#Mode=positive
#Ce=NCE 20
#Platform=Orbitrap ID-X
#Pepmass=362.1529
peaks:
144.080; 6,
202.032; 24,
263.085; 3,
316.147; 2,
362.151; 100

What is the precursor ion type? [M+H]+
What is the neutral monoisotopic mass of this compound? 361.1460
Which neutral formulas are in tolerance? C16H25F2N3S2 (-0.5 ppm), C18H23N3O3S (-1.1 ppm), C11H17F6N7 (+1.8 ppm), C18H20F5NO (-2.4 ppm), C11H20FN9O2S (+3.2 ppm); 39 CHNOPSFCl formulas within 5 ppm
Molecular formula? C18H23N3O3S
Key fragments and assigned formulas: 202.032 C11H8NOS+
m/z 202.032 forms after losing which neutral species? C7H16N2O2
